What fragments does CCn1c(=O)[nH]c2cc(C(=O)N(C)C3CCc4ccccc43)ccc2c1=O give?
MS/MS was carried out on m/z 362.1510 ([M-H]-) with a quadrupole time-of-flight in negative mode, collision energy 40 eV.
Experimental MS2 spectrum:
{188.0592, 100} [C10H8N2O2-]
{362.1513, 99} [C21H20N3O3-]
{189.0668, 68} [C10H9N2O2-]
{246.0884, 51} [C12H12N3O3-]
{244.0729, 43} [C12H10N3O3-]
{334.1195, 41} [C19H16N3O3-]
{218.0578, 14} [C10H8N3O3-]
{161.0351, 6} [C8H5N2O2-]
{160.0275, 5} [C8H4N2O2-]
{291.1143, 5}
{217.0620, 4} [C11H9N2O3-]
{175.0511, 4} [C9H7N2O2-]
{216.0399, 3} [C10H6N3O3-]
{173.0354, 3} [C9H5N2O2-]
Ion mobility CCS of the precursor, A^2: 195.9
